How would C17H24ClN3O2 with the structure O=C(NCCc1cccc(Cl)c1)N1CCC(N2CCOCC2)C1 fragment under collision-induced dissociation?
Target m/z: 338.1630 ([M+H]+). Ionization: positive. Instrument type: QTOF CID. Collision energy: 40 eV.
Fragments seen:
70.0658   3 C4H8N+
86.0609   3 C4H8NO+
96.0448   2 C5H6NO+
98.0608   6 C5H8NO+
100.0762   6 C5H10NO+
112.0766   7 C6H10NO+
114.0556   2
128.1076   3 C7H14NO+
129.1029   23 C6H13N2O+
139.0316   6 C8H8Cl+
140.1077   18 C8H14NO+
155.0820   100 C7H11N2O2+
157.1343   8 C8H17N2O+
183.1133   53 C9H15N2O2+
CCS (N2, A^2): 169.2
